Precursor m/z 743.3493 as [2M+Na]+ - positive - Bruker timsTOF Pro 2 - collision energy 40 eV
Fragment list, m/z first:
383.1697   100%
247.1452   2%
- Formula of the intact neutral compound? C18H24N4O4
- Structure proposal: COCc1nc(C2CCCCCN2C(=O)c2noc3c2CCCC3)no1
